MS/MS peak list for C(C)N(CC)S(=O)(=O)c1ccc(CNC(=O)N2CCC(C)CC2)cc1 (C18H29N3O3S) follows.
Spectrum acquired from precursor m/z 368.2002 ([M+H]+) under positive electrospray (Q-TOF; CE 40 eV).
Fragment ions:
above 30% of base peak: 100.113 [C6H14N+] 126.092 [C7H12NO+] 162.129. 5-30%: 83.086 [C6H11+] 84.081 [C5H10N+] 91.055 [C7H7+] 231.150 [C14H19N2O+] 247.144.
Collision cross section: 198.0
